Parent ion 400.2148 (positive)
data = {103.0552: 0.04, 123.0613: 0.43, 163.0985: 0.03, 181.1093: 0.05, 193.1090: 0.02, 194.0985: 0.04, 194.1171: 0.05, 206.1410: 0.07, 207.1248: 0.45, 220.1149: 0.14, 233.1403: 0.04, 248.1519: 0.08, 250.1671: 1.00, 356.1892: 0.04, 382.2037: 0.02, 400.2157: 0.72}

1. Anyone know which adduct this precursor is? [M+H]+
2. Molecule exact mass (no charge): 399.2071
3. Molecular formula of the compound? C21H26FN5O2
4. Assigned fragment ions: 356.1892 C19H23FN5O+; 220.1149 C13H15FNO+; 194.0985 C11H13FNO+; 123.0613 C8H8F+
5. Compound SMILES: CC(C(=O)N1CCN(c2cc(N3CCOCC3)ncn2)CC1)c1ccccc1F
6. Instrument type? Bruker timsTOF Pro 2
7. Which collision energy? 40 eV
8. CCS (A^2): 198.0
